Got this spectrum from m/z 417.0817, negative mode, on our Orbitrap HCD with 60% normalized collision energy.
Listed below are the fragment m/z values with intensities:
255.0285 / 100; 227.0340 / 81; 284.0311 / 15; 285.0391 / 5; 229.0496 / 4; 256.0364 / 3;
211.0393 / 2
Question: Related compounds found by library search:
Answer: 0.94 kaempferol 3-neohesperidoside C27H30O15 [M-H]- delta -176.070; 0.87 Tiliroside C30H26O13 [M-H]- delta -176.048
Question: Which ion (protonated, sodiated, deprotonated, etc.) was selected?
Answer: [M-H]-
Question: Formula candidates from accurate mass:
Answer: C24H16ClFN2O2 (+1.3 ppm), C14H14ClF3N8O2 (+2.3 ppm), C20H18O10 (-2.4 ppm); 136 CHNOPSFCl formulas within 5 ppm
Question: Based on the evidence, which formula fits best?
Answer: C20H18O10
Question: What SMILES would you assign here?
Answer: O=c1c(OC2OCC(O)C(O)C2O)c(-c2ccc(O)cc2)oc2cc(O)cc(O)c12
